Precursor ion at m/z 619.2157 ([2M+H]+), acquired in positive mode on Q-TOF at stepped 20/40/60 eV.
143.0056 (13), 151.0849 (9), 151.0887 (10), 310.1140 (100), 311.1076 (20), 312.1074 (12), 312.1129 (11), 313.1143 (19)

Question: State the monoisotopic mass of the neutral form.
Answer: 309.1044
Question: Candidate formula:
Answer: C15H17ClFN3O
Question: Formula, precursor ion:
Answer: C30H35Cl2F2N6O2+
Question: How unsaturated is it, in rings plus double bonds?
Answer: 8
Question: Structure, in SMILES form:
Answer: CC(C)c1cc(C(=O)NCc2c(F)cccc2Cl)nn1C
